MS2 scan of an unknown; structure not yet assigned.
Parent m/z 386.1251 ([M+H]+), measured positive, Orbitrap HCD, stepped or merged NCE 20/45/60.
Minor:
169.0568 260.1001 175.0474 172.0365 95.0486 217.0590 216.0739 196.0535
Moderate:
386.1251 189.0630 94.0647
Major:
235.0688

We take [M+H]+, so the intact neutral weighs 386.1251 - 1.0073 = 385.1178 Da.
5 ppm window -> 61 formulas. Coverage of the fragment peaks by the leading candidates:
C13H16F5N5O3 +1.3 ppm, 100%
C16H18F3N5OS -1.5 ppm, 100%
C13H19N7O5S +2.6 ppm, 100%
Both C16H18F3N5OS and C13H16F5N5O3 annotate the same product ions, yet the formula is C16H18F3N5OS (-1.5 ppm, RDBE 9).
Breaking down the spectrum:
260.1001 C11H13F3N3O+, loss of C5H6N2S
235.0688 C12H9F2N2O+, loss of C4H10FN3S
189.0630 C8H8F3N2+, loss of C8H11N3OS
175.0474 C7H6F3N2+, loss of C9H13N3OS
169.0568 C8H7F2N2+, loss of C8H12FN3OS
Final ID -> O=C(c1nc(C(F)(F)F)n2c1CCCC2)N1CCN(c2nccs2)CC1 | C16H18F3N5OS
